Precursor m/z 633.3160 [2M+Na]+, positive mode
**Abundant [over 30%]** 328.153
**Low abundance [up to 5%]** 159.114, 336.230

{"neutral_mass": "305.1627", "formula": "C17H23NO4", "fragments": "328.153 C17H23NNaO4+", "instrument": "Bruker timsTOF Pro 2", "collision_energy": "stepped 20/40/60 eV", "ccs": "255.2"}
